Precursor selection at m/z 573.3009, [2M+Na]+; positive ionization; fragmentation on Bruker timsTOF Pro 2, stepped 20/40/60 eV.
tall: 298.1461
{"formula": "C13H25NO3S", "precursor_ion": "C26H50N2NaO6S2+"}
